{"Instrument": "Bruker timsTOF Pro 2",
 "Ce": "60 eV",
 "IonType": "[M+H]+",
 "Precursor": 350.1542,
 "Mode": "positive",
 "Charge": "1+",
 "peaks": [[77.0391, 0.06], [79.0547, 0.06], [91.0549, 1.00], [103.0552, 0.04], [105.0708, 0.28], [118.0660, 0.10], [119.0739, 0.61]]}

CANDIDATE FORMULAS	C17H23N3O3S (+2.6 ppm), C14H22ClF2N5O (-3.4 ppm), C12H27ClF2N3O2P (-8.1 ppm), C17H20FN3O4 (+9.0 ppm); 61 CHNOPSFCl formulas within 10 ppm
FORMULA	C17H23N3O3S
DIAGNOSTIC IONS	91.0549 = benzyl/tropylium, 77.0391 = phenyl
NAME	1-(oxan-4-yl)-N-({4-[(1H-pyrazol-1-yl)methyl]phenyl}methyl)methanesulfonamide
SMILES	N(Cc1ccc(Cn2cccn2)cc1)S(=O)(=O)CC1CCOCC1
